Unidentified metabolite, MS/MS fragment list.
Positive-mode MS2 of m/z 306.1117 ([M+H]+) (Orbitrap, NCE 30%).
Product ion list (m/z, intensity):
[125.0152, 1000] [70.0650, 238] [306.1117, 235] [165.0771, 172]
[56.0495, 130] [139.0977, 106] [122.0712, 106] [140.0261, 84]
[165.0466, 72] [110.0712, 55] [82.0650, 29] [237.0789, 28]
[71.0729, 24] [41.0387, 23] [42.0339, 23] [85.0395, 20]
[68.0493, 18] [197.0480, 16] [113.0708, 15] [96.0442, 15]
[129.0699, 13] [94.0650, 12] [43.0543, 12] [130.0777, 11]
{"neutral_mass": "305.1043", "precursor_ion": "C14H17ClN5O+", "fragments": "165.0771 C7H9N4O+, 125.0152 C7H6Cl+, 70.0650 C4H8N+", "diagnostic_ions": "125.0152 = chlorobenzyl", "formula": "C14H16ClN5O", "rdbe": "9", "smiles": "O=C(NCc1ccc(Cl)cc1)N1CC(Cn2ccnn2)C1"}
